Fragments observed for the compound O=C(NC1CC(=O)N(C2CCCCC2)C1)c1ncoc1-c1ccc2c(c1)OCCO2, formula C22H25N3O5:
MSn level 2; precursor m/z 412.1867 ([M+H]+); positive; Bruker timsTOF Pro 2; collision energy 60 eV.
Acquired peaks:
       m/z  intensité
   174.056        100
   147.045         67
   163.040         53
    84.045         48
   202.051         38
   230.046         21
   166.123          9
Ion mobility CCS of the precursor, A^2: 201.1
